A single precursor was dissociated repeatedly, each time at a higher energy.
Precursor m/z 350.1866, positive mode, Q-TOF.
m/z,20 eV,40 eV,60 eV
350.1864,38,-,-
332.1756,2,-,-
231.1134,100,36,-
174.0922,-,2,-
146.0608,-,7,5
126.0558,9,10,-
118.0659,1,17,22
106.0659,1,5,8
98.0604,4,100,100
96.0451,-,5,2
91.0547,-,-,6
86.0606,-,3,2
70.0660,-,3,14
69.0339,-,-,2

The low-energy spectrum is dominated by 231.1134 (C13H15N2O2+), the high-energy spectrum by 98.0604 (C5H8NO+).
- What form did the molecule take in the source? [M+H]+
- So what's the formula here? C21H23N3O2
- SMILES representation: O=C(CN1CCCC1=O)Nc1ccccc1CN1CCc2ccccc21
- What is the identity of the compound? N-{2-[(2,3-dihydro-1H-indol-1-yl)methyl]phenyl}-2-(2-oxopyrrolidin-1-yl)acetamide
